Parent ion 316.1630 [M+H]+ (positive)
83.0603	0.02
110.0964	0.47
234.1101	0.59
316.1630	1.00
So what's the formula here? C15H20F3N3O
Proposed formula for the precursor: C15H21F3N3O+
Which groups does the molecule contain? amide; piperidine; pyrrolidine; pyrazole; trifluoromethyl
Deduced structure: n1cc(C)cn1C1CC2CCC(C1)N2C(=O)CCC(F)(F)F
Instrument: Orbitrap ID-X
Collision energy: NCE 20%
